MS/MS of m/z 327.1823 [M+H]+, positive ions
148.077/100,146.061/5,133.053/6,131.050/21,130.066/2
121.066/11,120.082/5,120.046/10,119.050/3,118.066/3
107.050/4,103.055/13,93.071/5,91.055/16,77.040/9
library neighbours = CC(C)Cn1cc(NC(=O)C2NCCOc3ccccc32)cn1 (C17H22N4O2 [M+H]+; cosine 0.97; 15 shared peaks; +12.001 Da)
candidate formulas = C18H22N4O2 (+2.3 ppm), C13H28FN2O4P (-6.3 ppm), C11H19FN10O (+7.0 ppm), C15H28F2O3S (+7.1 ppm), C11H27FN6S2 (+8.5 ppm); 33 CHNOPSFCl formulas within 10 ppm
formula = C18H22N4O2
fragments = 148.077 C9H10NO+, 131.050 C9H7O+, 121.066 C8H9O+, 103.055 C8H7+, 91.055 C7H7+
diagnostic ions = 91.055 = benzyl/tropylium, 77.040 = phenyl
groups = amide, secondary amine, benzene ring, pyrazole
smiles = O=C(Nc1cnn(C2CCCC2)c1)C1NCCOc2ccccc21
instrument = Bruker timsTOF Pro 2
collision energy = 60 eV
ccs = 188.3
